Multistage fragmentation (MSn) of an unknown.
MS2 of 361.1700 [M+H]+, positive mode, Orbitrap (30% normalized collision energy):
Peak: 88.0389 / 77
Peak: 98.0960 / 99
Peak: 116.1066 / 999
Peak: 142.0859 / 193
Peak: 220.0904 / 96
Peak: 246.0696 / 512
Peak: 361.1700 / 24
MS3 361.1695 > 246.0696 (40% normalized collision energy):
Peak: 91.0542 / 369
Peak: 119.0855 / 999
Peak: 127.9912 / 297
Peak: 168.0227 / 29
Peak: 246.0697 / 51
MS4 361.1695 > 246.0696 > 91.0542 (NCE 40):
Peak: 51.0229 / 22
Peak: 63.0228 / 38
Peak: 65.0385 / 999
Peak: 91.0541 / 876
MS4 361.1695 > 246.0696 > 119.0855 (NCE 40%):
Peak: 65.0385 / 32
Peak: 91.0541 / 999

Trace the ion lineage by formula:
C18H25N4O2S+ -(C6H13NO)-> C12H12N3OS+ -(C3HN3OS)-> C9H11+
{"formula": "C18H24N4O2S", "smiles": "CC(C)(c1ccccc1)c1nnc(NC(=O)N2CCCC(CO)C2)s1"}
